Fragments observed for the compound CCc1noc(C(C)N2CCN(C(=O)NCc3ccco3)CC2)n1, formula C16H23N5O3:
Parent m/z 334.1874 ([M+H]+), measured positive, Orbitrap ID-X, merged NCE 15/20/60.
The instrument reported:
**30-100%** 81.034 113.108 211.156 236.140
**5-30%** 56.050 58.065 70.065 84.081
